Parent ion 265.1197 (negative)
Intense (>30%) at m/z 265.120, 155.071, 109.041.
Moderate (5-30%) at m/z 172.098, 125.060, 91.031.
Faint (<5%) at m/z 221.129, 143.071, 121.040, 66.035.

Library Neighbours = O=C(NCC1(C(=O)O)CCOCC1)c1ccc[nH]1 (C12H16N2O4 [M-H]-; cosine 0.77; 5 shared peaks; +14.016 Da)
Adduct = [M-H]-
Candidate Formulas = C13H18N2O4 (+1.2 ppm), C14H14N6 (-3.8 ppm), C8H19ClN6O2 (+4.4 ppm), C13H21ClF2O (+7.8 ppm); 16 CHNOPSFCl formulas within 10 ppm
Formula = C13H18N2O4
Fragments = 221.129 C12H17N2O2-, 172.098 C8H14NO3-, 155.071 C8H11O3-, 143.071 C7H11O3-, 125.060 C7H9O2-, 109.041 C5H5N2O-, 91.031 C5H3N2-
Rdbe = 6
Smiles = O=C(NCC(C(=O)O)C1CCOCC1)c1ccc[nH]1
Instrument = Bruker timsTOF Pro 2
Collision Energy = 20/40/60 eV combined
Ccs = 160.2
